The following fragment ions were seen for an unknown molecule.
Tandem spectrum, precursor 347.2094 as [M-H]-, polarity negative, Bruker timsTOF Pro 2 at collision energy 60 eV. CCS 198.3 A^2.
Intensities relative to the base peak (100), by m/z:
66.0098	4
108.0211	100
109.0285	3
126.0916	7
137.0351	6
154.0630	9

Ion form [M-H]-; neutral M computed as 347.2094 + 1.0073 = 348.2167.
10 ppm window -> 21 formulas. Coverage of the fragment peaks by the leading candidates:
C11H28N10OS -0.4 ppm, 100%
C18H28N4O3 +1.5 ppm, 100%
C12H29N8O2P +4.5 ppm, 100%
C11H25FN10O2 +6.0 ppm, 100%
Result: C18H28N4O3 (+1.5 ppm, RDBE 7). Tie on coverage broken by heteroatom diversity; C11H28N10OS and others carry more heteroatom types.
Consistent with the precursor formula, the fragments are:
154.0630 C6H8N3O2-, loss of C12H19NO
137.0351 C6H5N2O2-, loss of C12H22N2O
126.0916 C7H12NO-, loss of C11H15N3O2
108.0211 C4H2N3O-, loss of C14H25NO2
Substructures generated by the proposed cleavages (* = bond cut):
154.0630 *n1[nH]cc(C(=O)OCC)c1=N
108.0211 *C(=O)c1c[nH]n(*)c1=N
What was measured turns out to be CCOC(=O)c1c[nH]n(C2CCN(C(=O)CC3CCCC3)CC2)c1=N, i.e. C18H28N4O3.
